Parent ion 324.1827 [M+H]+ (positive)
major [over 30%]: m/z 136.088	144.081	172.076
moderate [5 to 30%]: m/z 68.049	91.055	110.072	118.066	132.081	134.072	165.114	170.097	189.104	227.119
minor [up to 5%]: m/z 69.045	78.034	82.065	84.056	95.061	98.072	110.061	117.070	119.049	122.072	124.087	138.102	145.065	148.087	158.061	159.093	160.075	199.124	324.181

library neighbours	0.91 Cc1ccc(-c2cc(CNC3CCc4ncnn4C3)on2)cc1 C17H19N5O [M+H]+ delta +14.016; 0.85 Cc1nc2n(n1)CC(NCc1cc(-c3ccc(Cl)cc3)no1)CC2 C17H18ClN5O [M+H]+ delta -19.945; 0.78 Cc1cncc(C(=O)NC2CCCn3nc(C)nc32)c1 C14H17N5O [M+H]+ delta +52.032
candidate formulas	C18H21N5O (+2.5 ppm), C10H22F5N5O (+3.0 ppm), C17H26ClN3O (-3.1 ppm), C10H25N7O3S (+4.5 ppm), C12H23F2N5O3 (-4.6 ppm); 22 CHNOPSFCl formulas within 10 ppm
formula	C18H21N5O
precursor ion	C18H22N5O+
fragments	172.076 C11H10NO+; 144.081 C10H10N+; 136.088 C7H10N3+
smiles	C1(NCc2cc(-c3ccc(C)cc3)no2)CCc2nc(C)nn2C1
instrument	Bruker timsTOF Pro 2
collision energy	40 eV
ccs	177.1
